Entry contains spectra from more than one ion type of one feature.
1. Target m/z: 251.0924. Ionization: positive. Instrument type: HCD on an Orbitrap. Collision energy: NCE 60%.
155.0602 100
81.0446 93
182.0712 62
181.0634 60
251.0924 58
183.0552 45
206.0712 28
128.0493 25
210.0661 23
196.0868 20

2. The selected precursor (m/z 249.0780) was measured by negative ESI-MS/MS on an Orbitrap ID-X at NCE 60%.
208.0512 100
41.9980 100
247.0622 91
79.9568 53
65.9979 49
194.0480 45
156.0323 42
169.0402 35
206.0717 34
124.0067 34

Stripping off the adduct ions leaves 250.0851 from 251.0924 as [M+H]+; 250.0853 from 249.0780 as [M-H]-.
{"formula": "C14H10N4O", "fragments": "from the [M-H]- precursor, 208.0512 C12H6N3O-, 206.0717 C13H8N3-, 194.0480 C12H6N2O-, 41.9980 CNO-", "class": "Pyridines and derivatives / Bipyridines and oligopyridines", "smiles": "Cc1[nH]c(=O)c(C#N)cc1-c1ccc2nccn2c1", "name": "Olprinone"}
